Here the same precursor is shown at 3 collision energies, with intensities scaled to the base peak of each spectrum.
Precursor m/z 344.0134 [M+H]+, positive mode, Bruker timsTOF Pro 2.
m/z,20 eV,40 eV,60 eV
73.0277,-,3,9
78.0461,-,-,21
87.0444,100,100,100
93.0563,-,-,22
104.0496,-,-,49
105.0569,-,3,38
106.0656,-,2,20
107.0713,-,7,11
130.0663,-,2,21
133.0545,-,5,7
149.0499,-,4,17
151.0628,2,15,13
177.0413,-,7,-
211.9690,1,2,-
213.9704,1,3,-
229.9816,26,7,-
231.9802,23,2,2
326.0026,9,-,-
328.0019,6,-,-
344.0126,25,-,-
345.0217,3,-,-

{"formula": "C13H14BrNO5", "name": "5-bromo-3-(1,4-dioxane-2-amido)-2-methylbenzoic acid", "smiles": "c1c(Br)cc(C(=O)O)c(C)c1NC(=O)C1COCCO1"}
